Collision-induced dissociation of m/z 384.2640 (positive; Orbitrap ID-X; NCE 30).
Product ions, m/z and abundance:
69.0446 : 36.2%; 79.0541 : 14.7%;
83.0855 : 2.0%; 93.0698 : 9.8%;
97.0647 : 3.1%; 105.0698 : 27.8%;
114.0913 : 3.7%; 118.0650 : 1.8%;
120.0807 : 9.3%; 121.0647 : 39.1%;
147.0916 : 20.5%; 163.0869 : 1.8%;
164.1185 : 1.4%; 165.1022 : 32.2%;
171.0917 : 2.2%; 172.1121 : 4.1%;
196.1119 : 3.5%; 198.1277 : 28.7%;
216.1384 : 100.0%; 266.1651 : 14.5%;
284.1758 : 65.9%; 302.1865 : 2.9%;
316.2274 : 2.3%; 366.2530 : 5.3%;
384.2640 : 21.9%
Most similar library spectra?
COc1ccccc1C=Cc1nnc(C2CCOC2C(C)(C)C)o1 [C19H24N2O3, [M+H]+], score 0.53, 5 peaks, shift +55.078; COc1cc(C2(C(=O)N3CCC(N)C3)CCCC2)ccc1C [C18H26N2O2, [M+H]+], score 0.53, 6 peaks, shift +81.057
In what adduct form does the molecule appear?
[M+H]+
Formula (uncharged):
C23H33N3O2
Exercise: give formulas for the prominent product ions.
284.1758 C17H22N3O+, 216.1384 C14H18NO+, 198.1277 C14H16N+, 165.1022 C9H13N2O+, 147.0916 C9H11N2+, 121.0647 C8H9O+, 105.0698 C8H9+, 69.0446 C3H5N2+
Write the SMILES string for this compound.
OC1CC(Cn2cccn2)CC1NCc1ccccc1COC1CCCCC1
